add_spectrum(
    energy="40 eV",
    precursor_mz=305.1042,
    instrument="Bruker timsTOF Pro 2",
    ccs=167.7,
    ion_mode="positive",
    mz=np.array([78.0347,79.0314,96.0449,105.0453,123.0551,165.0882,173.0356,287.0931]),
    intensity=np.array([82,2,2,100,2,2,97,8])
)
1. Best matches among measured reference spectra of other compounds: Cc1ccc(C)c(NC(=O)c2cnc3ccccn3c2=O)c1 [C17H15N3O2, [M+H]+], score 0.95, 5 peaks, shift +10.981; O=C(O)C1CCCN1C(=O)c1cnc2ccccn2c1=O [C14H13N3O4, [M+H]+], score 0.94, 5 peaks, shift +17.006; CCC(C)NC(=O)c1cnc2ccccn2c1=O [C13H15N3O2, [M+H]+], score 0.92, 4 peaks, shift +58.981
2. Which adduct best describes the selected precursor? [M+H]+
3. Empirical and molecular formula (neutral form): C17H12N4O2
4. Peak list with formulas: 287.0931 C17H11N4O+; 173.0356 C9H5N2O2+
5. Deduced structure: O=C(Nc1cccc2[nH]ccc12)c1cnc2ccccn2c1=O
